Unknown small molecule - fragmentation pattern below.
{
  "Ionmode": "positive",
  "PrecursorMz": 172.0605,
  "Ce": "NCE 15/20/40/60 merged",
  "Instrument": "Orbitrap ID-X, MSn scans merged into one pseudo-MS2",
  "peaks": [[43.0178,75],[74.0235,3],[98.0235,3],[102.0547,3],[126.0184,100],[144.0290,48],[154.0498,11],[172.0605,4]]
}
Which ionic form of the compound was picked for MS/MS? [M+H]+
Identify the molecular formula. C7H9NO4
Give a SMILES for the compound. CCOc1oc(C)nc1C(=O)O
